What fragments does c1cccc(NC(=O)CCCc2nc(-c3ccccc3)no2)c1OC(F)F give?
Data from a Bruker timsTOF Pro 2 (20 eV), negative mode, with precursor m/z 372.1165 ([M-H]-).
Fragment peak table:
strong (>30%): 118.030 158.042 322.120 372.116
medium (5-30%): 108.045 159.056 213.067
weak (<5%): 150.056 162.055
Collision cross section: 193.1
